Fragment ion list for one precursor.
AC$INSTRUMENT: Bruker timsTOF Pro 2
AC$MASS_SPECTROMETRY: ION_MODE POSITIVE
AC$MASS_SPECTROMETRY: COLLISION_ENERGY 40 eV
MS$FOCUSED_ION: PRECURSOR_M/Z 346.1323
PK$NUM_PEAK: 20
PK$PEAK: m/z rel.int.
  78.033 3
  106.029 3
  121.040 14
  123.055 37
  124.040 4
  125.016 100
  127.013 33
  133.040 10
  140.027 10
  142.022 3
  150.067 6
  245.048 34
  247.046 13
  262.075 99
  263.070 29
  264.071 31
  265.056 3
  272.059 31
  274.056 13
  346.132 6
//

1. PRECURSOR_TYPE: [M+H]+
2. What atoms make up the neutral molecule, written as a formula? C18H20ClN3O2
3. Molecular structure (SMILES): CC(C)(C)C(=O)Nc1ccc(C(=O)NCc2ccc(Cl)cc2)cn1
